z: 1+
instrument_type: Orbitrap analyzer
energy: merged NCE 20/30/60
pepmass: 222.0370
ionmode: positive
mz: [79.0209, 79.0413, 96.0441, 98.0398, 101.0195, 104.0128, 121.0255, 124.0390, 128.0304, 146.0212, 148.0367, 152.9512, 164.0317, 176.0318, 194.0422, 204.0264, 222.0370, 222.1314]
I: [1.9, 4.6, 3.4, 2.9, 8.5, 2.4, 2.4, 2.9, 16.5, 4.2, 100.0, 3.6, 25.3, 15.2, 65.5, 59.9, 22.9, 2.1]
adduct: [M+H]+
formula: C8H6F3NO3
smiles: O=C(O)Cn1cc(C(F)(F)F)ccc1=O
